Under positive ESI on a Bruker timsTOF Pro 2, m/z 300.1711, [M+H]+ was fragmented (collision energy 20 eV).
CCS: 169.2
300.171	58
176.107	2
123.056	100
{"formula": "C17H21N3O2", "fragments": "123.056 C6H7N2O+", "smiles": "COc1ccc2c(c1)CCN(C(=O)c1nn(C)cc1C)CC2"}
